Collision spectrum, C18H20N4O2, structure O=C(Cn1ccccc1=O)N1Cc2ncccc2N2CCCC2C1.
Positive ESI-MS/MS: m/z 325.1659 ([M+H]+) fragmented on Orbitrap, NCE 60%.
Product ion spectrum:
strong (>30%): 80.0491 108.0440 136.0389
medium (5-30%): 96.0440 126.0546 161.1070 173.1071 190.1337
weak (<5%): 121.0756
